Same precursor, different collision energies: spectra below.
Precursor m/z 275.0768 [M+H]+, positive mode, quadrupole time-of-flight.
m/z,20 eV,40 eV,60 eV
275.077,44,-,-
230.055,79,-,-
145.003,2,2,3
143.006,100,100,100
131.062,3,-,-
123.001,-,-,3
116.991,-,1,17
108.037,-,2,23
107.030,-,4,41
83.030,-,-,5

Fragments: 230.055 C11H11ClF2N+; 108.037 C7H5F+
Formula: C12H13ClF2N2O
Smiles: c1c(CN2CC(F)CC2C(N)=O)ccc(Cl)c1F
Name: (2S,4R)-1-[(4-chloro-3-fluorophenyl)methyl]-4-fluoropyrrolidine-2-carboxamide
